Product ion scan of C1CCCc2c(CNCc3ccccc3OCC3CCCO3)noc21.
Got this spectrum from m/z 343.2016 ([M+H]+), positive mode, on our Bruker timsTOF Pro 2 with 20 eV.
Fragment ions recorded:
+++, above 30% of base peak: 83.050 [C5H7O+] / 147.081 [C10H11O+] / 191.107 [C12H15O2+] / 343.203 [C20H27N2O3+]
++, 5-30%: 109.065 [C7H9O+] / 121.065 [C8H9O+] / 145.066 [C10H9O+] / 163.112 [C11H15O+] / 173.097 [C12H13O+]
+, below 5%: 131.086 [C10H11+] / 135.081 [C9H11O+] / 149.095
Ion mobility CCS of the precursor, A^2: 184.4
